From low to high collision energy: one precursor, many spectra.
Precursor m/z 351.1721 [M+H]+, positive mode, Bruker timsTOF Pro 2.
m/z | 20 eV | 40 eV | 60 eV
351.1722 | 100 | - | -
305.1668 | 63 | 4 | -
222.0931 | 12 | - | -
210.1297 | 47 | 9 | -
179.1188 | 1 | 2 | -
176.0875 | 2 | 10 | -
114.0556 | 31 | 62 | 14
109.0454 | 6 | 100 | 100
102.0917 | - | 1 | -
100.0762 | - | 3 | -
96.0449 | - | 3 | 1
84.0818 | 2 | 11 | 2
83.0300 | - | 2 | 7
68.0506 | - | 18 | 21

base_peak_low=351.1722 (C18H24FN2O4+); base_peak_high=109.0454 (C7H6F+)
Question: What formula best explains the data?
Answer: C18H23FN2O4
Question: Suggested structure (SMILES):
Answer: C1(C(=O)O)CCC(C(=O)N2CCC(OCc3ccc(F)cc3)CC2)N1
